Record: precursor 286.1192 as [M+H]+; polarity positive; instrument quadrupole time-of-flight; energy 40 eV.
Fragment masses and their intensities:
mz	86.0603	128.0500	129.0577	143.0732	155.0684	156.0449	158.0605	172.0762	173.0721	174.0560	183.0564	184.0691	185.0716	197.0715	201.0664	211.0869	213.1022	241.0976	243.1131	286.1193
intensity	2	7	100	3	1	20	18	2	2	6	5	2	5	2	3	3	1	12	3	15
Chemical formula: C15H15N3O3. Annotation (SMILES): NC(=O)C1COCCN1C(=O)c1ccc2ncccc2c1.
